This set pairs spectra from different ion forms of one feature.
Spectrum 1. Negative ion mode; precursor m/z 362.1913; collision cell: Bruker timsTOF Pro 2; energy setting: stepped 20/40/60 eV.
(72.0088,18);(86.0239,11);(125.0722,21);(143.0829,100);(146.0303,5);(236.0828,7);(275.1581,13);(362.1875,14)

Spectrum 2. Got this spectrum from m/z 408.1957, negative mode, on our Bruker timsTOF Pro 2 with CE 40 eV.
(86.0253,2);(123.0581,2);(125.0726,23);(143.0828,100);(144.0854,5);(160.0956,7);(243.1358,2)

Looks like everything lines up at 363.1986 from 362.1913 as [M-H]-, 363.1975 from 408.1957 as [M+HCOO]- neutral.
Formula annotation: C16H27F2N3O4. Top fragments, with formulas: from the [M-H]- precursor, 275.1581 C13H21F2N2O2-, 143.0829 C6H11N2O2-, 125.0722 C6H9N2O-, 86.0239 C3H4NO2-, 72.0088 C2H2NO2-. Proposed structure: COC1(CNC(=O)N2CC(C)OC(C(N)=O)C2)CCC(C(F)F)CC1.
